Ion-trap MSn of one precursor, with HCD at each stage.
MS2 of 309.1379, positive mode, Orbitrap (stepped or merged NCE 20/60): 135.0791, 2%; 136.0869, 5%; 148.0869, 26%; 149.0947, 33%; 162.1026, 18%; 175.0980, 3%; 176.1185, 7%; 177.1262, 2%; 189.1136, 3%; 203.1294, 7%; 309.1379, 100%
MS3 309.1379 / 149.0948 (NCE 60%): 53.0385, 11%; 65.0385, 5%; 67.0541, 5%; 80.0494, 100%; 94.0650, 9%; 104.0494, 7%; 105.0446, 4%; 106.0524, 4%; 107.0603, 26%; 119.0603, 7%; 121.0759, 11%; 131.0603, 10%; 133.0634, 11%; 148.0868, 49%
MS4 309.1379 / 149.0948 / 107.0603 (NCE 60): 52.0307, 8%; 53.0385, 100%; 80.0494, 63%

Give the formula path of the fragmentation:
C14H21N4O2S+, minus C6H10NO2S gives C8H11N3+, minus C2H4N gives C6H7N2+
1. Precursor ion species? [M+H]+
2. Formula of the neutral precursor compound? C14H20N4O2S
3. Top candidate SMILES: O=S(=O)(C1CC1)N1CCN(c2ncnc3c2CCC3)CC1
4. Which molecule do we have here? 1-{5H,6H,7H-cyclopenta[d]pyrimidin-4-yl}-4-(cyclopropanesulfonyl)piperazine
